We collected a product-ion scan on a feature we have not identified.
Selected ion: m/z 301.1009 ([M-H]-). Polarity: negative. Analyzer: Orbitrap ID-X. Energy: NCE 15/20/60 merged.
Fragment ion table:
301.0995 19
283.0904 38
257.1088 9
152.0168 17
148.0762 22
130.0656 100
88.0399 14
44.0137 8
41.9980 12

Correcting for [M-H]-, the parent compound comes out at 301.1009 + 1.0073 = 302.1082 Da.
Accurate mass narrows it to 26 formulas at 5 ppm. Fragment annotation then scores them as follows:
C16H18N2O2S -2.4 ppm, 96%
C7H20FN6O2PS -2.8 ppm, 88%
C8H20ClFN6OS -3.3 ppm, 82%
Formula C16H18N2O2S matches the most product ion signal (-2.4 ppm, 9 rings plus double bonds).
Fragment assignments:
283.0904 C16H15N2OS-, loss of water (H2O)
152.0168 C7H6NOS-, loss of C9H11NO
148.0762 C9H10NO-, loss of C7H7NOS
130.0656 C9H8N-, loss of C7H9NO2S
88.0399 C3H6NO2-, loss of C13H11NS
44.0137 CH2NO-, loss of C15H15NOS
41.9980 CNO-, loss of C15H17NOS; cyanate
Fragments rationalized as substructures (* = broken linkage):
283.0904 *C1Cc2ccccc2C1NC(=O)NCc1ccc(C)s1
152.0168 *C(=O)NCc1ccc(C)s1
148.0762 *NC1c2ccccc2CC1O
130.0656 *NC1c2ccccc2CC1*
The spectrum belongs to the C16H18N2O2S compound Cc1ccc(CNC(=O)NC2c3ccccc3CC2O)s1.
